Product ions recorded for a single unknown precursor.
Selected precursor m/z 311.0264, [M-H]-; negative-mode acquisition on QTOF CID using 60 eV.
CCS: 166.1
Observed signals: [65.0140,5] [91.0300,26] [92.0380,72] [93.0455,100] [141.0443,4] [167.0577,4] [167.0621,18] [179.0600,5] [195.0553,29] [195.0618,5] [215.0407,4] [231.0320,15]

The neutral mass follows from [M-H]- as 311.0264 + 1.0073 = 312.0337 Da.
89 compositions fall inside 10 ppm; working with C13H13ClN2O3S (+0.4 ppm; RDBE 8).
Product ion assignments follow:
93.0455 C5H5N2-, loss of C8H7ClO3S
92.0380 C5H4N2-, loss of C8H8ClO3S
91.0300 C5H3N2-, loss of C8H9ClO3S
Substructure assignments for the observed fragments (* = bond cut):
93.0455 *Nc1ccncc1
92.0380 *Nc1ccncc1
91.0300 *Nc1ccncc1
The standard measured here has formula C13H13ClN2O3S and structure COc1cc(C)c(Cl)cc1S(=O)(=O)Nc1ccncc1.
